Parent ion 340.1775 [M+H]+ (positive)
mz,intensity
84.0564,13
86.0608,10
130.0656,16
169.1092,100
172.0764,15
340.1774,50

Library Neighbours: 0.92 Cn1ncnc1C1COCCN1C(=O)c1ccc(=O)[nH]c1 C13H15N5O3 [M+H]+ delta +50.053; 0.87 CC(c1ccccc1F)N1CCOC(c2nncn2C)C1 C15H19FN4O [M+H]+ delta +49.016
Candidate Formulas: C18H21N5O2 (+2.1 ppm), C14H26FNO7 (+2.6 ppm), C18H29NOS2 (+3.4 ppm); 33 CHNOPSFCl formulas within 10 ppm
Formula: C18H21N5O2
Smiles: Cn1ncnc1C1COCCN1C(=O)CCc1ccc2[nH]ccc2c1
Name: 3-(1H-indol-5-yl)-1-[3-(1-methyl-1H-1,2,4-triazol-5-yl)morpholin-4-yl]propan-1-one
Instrument: Bruker timsTOF Pro 2
Collision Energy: 20 eV
Ccs: 170.7
